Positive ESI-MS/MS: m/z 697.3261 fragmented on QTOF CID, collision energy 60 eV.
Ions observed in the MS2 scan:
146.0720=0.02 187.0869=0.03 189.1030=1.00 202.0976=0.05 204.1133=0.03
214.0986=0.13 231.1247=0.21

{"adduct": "[2M+H]+", "neutral_mass": "348.1586", "formula": "C20H20N4O2", "smiles": "c1cc(NCc2noc(Cc3ccccc3)n2)ccc1N1CCCC1=O"}
